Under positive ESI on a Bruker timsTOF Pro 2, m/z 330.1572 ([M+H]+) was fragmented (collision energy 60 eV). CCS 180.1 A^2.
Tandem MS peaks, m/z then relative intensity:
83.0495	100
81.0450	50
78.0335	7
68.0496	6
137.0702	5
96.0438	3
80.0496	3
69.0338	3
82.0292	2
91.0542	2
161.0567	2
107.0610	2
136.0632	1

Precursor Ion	C16H20N5O3+
Fragments	83.0495 C5H7O+, 81.0450 C4H5N2+, 78.0335 C5H4N+
Formula	C16H19N5O3
Groups	pyrazole
Name	2-(5-ethyl-3-methyl-1,2-oxazol-4-yl)-5-[(2S,3S)-3-[(1H-pyrazol-1-yl)methyl]oxolan-2-yl]-1,3,4-oxadiazole
Smiles	CCc1onc(C)c1-c1nnc(C2OCCC2Cn2cccn2)o1
